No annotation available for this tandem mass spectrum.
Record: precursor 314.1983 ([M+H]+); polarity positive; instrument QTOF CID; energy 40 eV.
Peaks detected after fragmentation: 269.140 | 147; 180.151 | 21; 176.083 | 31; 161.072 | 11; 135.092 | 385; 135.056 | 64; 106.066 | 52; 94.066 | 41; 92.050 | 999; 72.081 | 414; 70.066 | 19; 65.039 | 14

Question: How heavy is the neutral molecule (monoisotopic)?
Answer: 313.1903
Question: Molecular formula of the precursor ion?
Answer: C17H24N5O+
Question: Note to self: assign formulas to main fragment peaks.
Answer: 269.140 C15H17N4O+; 176.083 C9H10N3O+; 135.092 C8H11N2+; 135.056 C7H7N2O+; 106.066 C7H8N+; 94.066 C6H8N+; 92.050 C6H6N+; 72.081 C4H10N+
Question: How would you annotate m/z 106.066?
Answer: C7H8N+
Question: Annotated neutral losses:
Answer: C2H7N (dimethylamine or ethylamine) to 269.140
Question: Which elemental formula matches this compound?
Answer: C17H23N5O
Question: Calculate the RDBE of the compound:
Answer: 9
Question: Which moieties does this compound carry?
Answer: tertiary amine; urea; pyridine
Question: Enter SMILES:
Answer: CN(C)CCN(Cc1cccnc1)C(=O)NCc1cccnc1
